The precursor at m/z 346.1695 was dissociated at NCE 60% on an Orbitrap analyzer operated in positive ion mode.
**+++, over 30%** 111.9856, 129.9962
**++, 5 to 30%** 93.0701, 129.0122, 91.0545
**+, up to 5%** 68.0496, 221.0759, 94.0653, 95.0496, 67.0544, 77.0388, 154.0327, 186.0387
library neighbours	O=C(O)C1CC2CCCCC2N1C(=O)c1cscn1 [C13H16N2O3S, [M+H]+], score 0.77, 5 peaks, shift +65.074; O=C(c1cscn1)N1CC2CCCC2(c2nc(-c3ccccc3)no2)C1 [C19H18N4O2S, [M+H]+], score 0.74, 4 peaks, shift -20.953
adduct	[M+H]+
neutral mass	345.1623
formula	C17H23N5OS
fragments	129.0122 C4H5N2OS+; 111.9856 C4H2NOS+; 93.0701 C7H9+; 91.0545 C7H7+; 68.0496 C4H6N+
smiles	CC(C)(C)c1cn(C2CC3CCC(C2)N3C(=O)c2cscn2)nn1
